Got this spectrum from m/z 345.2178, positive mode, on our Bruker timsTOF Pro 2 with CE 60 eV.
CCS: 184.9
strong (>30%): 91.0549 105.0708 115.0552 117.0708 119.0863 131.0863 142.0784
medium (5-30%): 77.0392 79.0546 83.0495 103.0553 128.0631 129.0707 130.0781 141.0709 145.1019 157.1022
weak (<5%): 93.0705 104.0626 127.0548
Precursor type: [M+H]+
Determine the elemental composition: C20H28N2O3
2D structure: Cc1ccccc1C1(C(=O)N2CC3OCCN(C)C3C2)CCOCC1
